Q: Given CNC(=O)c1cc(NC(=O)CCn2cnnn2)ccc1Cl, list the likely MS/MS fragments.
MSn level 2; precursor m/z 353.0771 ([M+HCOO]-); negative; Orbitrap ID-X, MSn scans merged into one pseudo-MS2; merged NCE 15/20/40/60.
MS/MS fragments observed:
[
41.9983;0.07
42.0095;0.04
69.0204;0.71
126.0114;0.03
147.0562;0.25
168.0221;0.03
183.0328;1.00
225.0434;0.11
279.0648;0.24
307.0706;0.70
]
